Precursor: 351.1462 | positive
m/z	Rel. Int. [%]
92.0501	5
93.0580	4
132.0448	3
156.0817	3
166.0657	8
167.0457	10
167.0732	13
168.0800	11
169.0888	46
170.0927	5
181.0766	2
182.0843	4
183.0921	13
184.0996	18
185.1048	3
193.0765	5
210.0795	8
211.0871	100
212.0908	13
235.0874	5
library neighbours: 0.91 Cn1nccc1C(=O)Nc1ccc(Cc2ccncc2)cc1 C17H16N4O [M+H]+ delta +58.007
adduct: [M+H]+
candidate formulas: C11H20ClFN8O2 (+2.1 ppm), C18H23ClN2O3 (-2.3 ppm), C19H18N4O3 (+3.0 ppm), C16H24F2O4S (+7.4 ppm), C11H25F3N4OS2 (-9.3 ppm); 73 CHNOPSFCl formulas within 10 ppm
formula: C19H18N4O3
groups: amide, benzene ring, pyridine, pyrimidine
smiles: Cn1cc(C(=O)Nc2ccc(Cc3ccncc3)cc2)c(=O)n(C)c1=O
instrument: Bruker timsTOF Pro 2
collision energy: 60 eV
ccs: 199.4
